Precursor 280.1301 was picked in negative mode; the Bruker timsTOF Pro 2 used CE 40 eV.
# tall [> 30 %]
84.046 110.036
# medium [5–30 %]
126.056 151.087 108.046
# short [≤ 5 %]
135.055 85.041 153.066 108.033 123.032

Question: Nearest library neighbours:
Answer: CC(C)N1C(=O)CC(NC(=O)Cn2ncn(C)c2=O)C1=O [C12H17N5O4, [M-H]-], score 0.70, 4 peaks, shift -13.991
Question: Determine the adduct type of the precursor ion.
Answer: [M-H]-
Question: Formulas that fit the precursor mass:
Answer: C13H19N3O4 (-0.6 ppm), C8H20ClN7O2 (+2.4 ppm), C14H20FN3S (+4.2 ppm), C13H22ClF2NO (+5.6 ppm), C16H21ClFN (+9.7 ppm); 17 CHNOPSFCl formulas within 10 ppm
Question: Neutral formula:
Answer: C13H19N3O4
Question: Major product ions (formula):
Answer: 151.087 C8H11N2O-, 135.055 C7H7N2O-, 126.056 C6H8NO2-, 110.036 C4H4N3O-, 108.046 C6H6NO-, 84.046 C4H6NO-
Question: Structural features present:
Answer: carboxylic acid; amide
Question: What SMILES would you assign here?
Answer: CC(NC(=O)C1(C(=O)O)CC1)c1nc(C(C)(C)C)no1
